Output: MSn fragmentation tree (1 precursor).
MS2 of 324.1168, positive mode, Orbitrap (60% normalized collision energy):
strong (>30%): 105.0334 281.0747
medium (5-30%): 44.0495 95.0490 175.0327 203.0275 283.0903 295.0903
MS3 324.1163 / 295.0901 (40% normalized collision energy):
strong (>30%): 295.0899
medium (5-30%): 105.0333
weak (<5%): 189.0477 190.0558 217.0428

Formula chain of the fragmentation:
C18H18N3OS+, minus CH3N gives C17H15N2OS+
1. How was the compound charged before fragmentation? [M+H]+
2. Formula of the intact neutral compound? C18H17N3OS
3. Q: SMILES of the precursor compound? CN1CCc2nc(SCC(=O)c3ccccc3)c(C#N)cc2C1
